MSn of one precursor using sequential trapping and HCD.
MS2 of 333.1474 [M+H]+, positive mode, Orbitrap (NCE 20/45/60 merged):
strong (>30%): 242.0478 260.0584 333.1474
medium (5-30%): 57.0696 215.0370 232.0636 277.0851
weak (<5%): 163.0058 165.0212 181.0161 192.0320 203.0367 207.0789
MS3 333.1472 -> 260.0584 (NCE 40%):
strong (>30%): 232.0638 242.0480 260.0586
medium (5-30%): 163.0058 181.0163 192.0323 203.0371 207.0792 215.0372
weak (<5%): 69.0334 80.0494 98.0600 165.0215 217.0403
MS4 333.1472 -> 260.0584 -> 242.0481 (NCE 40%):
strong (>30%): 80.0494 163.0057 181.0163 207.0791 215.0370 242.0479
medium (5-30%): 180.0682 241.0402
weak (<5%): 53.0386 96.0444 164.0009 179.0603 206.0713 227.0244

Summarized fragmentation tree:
C17H22ClN4O+ -(C4H11N)-> C13H11ClN3O+ -(H2O)-> C13H9ClN3+
{"formula": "C17H21ClN4O", "smiles": "CC(C)(C)NC(=O)C1CCN(c2cnc3cc(Cl)ccc3n2)C1", "name": "N-tert-butyl-1-(6-chloroquinoxalin-2-yl)pyrrolidine-3-carboxamide"}
